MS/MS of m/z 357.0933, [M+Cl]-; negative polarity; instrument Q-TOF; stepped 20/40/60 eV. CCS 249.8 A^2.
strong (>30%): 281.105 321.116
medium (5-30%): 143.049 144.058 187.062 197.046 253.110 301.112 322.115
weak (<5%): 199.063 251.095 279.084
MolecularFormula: C15H16F2N4O2. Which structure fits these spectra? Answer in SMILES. O=C(c1cccc(-c2ncn[nH]2)c1)N1CCC(O)(C(F)F)CC1.
